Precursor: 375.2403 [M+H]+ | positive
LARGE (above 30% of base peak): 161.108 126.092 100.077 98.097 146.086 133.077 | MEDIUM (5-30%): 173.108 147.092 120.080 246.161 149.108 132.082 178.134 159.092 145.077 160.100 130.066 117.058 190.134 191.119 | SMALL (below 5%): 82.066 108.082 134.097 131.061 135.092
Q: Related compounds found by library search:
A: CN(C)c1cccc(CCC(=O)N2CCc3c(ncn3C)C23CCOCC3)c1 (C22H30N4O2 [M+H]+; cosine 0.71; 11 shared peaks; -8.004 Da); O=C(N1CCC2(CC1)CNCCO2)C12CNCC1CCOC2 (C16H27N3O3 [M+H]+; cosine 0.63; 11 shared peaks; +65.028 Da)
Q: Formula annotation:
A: C20H30N4O3
Q: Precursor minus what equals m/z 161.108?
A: C10H18N2O3
Q: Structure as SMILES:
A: CC(CC(=O)N1CCc2c(ncn2C)C12CCOCC2)N1CCCCC1=O
Q: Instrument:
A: Bruker timsTOF Pro 2
Q: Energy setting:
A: 60 eV
Q: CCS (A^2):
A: 187.5
